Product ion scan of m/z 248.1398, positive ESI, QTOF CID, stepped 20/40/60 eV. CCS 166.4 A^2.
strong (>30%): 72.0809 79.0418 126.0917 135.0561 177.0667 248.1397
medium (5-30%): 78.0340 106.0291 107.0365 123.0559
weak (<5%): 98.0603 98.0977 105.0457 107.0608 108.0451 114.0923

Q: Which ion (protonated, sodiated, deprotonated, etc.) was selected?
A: [M+H]+
Q: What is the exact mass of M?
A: 247.1321
Q: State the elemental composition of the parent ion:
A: C13H18N3O2+
Q: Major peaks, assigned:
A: 177.0667 C9H9N2O2+; 135.0561 C7H7N2O+; 126.0917 C7H12NO+; 79.0418 C5H5N+; 72.0809 C4H10N+
Q: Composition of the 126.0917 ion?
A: C7H12NO+
Q: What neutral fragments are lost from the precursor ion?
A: C4H9N (pyrrolidine) to 177.0667
Q: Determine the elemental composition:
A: C13H17N3O2
Q: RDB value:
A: 7
Q: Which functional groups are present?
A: amide; pyridine; pyrrolidine
Q: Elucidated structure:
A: O=C(NCCC(=O)N1CCCC1)c1ccncc1
